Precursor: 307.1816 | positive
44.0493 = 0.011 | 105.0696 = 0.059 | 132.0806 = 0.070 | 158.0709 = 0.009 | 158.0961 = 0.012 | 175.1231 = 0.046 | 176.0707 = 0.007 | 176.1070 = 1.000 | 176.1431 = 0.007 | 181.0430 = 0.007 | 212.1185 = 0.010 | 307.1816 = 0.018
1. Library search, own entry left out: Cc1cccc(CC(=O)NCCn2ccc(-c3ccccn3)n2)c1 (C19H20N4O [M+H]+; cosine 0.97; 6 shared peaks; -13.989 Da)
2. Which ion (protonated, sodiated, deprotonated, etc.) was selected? [M+H]+
3. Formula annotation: C20H22N2O
4. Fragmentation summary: 176.1070 C11H14NO+, 175.1231 C11H15N2+, 132.0806 C9H10N+, 105.0696 C8H9+
5. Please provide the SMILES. c1c(C)cccc1CC(=O)NCCn1c(C)cc2ccccc21
6. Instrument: Orbitrap ID-X
7. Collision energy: 30% (normalized)
